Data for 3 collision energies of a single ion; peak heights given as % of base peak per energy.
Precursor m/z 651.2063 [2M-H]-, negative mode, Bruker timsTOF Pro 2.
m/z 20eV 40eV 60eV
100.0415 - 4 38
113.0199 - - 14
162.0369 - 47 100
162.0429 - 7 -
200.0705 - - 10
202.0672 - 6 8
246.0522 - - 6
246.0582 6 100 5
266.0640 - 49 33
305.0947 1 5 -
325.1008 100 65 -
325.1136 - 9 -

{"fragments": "325.1008 C15H15F2N2O4-; 100.0415 C4H6NO2-", "formula": "C15H16F2N2O4", "smiles": "CC(=O)NC(CC(=O)NC1(C(=O)O)CC1)c1c(F)cccc1F", "name": "1-[3-(2,6-difluorophenyl)-3-acetamidopropanamido]cyclopropane-1-carboxylic acid"}
